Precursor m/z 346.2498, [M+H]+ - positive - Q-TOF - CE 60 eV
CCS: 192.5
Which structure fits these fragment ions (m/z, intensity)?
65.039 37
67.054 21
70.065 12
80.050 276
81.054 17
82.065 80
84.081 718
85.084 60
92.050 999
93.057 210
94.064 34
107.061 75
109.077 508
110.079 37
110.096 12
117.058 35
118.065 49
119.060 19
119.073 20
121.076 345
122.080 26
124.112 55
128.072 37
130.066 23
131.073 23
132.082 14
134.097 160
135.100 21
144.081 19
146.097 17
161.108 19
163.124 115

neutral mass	345.2416
precursor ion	C20H32N3O2+
fragments	109.077 C6H9N2+; 92.050 C6H6N+; 84.081 C5H10N+
diagnostic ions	84.081 = tetrahydropyridinium (piperidine type)
formula	C20H31N3O2
rdbe	7
groups	tertiary amine; carbamate; pyridine; piperidine
name	tert-butyl 4-[(cyclopropylmethyl)[(pyridin-2-yl)methyl]amino]piperidine-1-carboxylate
smiles	C(C)(C)(C)OC(=O)N1CCC(N(Cc2ccccn2)CC2CC2)CC1
